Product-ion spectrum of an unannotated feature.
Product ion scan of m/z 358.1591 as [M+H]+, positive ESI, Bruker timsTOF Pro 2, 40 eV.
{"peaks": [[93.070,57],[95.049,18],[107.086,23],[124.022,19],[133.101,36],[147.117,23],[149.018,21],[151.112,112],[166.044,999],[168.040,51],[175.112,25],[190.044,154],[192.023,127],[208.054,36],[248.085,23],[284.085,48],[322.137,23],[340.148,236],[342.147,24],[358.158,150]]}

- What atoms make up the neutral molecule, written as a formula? C19H23N3O2S
- Write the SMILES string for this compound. O=C(CC12CC3CC(CC(O)(C3)C1)C2)Nc1cc(-c2cccs2)n[nH]1
